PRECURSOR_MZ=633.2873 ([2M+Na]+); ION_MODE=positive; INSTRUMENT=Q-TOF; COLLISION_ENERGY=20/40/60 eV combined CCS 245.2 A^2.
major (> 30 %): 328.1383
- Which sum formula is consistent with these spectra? C14H19N5O3
- Assign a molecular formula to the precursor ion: C28H38N10NaO6+
